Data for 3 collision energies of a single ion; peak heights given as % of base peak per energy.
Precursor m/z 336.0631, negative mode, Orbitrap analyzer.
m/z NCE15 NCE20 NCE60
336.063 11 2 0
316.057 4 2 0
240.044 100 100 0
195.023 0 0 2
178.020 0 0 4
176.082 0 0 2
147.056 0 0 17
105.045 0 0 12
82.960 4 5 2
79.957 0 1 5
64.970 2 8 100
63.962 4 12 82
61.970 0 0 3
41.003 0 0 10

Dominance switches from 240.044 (C9H10N3O3S-) to 64.970 (HO2S-) across the collision energy range.
{"adduct": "[M-H]-", "fragments": "240.044 C9H10N3O3S-; 105.045 C6H5N2-; 64.970 HO2S-; 63.962 O2S-", "formula": "C12H14F3N3O3S", "smiles": "Cn1nccc1-c1ccc(CNS(=O)(=O)CCC(F)(F)F)o1"}
